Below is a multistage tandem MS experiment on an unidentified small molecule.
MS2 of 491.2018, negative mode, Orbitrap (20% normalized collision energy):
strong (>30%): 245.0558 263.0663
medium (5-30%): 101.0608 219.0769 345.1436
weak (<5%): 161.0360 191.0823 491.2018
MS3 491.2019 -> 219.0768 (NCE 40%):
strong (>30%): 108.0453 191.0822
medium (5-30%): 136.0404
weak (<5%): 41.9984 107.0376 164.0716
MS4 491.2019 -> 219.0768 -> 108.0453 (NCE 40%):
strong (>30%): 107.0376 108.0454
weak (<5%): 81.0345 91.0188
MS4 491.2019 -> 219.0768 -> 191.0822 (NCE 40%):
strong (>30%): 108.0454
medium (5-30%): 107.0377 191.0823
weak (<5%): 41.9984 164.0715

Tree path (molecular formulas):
C24H31N2O9- -(C13H20O6)-> C11H11N2O3- -(C5H5NO2)-> C6H6NO-
C24H31N2O9- -(C13H20O6)-> C11H11N2O3- -(CO)-> C10H11N2O2-
adduct: [M-H]-
formula: C24H32N2O9
smiles: C(C)(OC(=O)C(=CC)NC(=O)c1cccc(NC=O)c1O)C(OC(=O)C(C)CC)C(CC)C(=O)O
